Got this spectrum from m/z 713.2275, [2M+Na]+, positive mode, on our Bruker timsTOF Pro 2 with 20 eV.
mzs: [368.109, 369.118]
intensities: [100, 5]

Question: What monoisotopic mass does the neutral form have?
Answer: 345.1188
Question: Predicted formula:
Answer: C16H18F3NO4
